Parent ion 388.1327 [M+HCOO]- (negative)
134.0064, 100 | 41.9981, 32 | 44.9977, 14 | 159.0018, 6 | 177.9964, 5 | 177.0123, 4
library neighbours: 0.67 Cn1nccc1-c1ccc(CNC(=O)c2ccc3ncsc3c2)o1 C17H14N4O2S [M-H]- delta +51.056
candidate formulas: C18H21N3O2S (-2.8 ppm), C10H20ClF2N7O2 (+2.9 ppm), C9H23FN7O2PS (-3.1 ppm); 31 CHNOPSFCl formulas within 5 ppm
formula: C18H21N3O2S
precursor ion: C19H22N3O4S-
fragments: 177.0123 C8H5N2OS-, 159.0018 C8H3N2S-, 134.0064 C7H4NS-, 41.9981 CNO-
smiles: O=C(NC1CC(=O)N(C2CCCCC2)C1)c1cnc2ccsc2c1
instrument: Orbitrap ID-X
collision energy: 60% (normalized)
